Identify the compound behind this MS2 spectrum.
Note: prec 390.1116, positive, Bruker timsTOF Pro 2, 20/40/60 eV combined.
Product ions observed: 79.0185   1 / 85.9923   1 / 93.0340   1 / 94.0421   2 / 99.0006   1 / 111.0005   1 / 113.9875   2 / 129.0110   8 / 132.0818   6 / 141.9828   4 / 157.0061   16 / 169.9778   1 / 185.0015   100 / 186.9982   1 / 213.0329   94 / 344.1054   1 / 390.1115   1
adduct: [M+H]+
fragments: 185.0015 C8H6ClO3+; 157.0061 C7H6ClO2+; 129.0110 C6H6ClO+
formula: C20H20ClNO5
smiles: CCOc1c(Cl)cc(C(=O)NC2(C(=O)O)Cc3ccccc3C2)cc1OC
